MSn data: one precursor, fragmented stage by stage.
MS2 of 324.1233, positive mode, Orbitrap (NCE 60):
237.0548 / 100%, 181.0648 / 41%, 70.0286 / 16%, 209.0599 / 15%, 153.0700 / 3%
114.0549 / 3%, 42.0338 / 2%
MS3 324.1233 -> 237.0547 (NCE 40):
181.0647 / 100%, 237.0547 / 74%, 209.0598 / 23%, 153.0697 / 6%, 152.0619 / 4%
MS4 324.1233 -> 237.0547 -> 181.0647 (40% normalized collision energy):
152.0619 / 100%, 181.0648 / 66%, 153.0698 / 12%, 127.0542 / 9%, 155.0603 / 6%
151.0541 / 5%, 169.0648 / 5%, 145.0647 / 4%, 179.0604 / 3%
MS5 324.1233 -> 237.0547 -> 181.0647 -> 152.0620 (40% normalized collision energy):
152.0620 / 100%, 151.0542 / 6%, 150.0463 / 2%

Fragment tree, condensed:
C19H18NO4+ -(C4H9NO)-> C15H9O3+ -(C2O2)-> C13H9O+ -(CHO)-> C12H8+
ADDUCT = [M+H]+
FORMULA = C19H17NO4
CLASS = 2-arylbenzofuran flavonoids
SMILES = O=C(c1c(-c2ccccc2)oc2ccc(O)cc12)N1CCOCC1
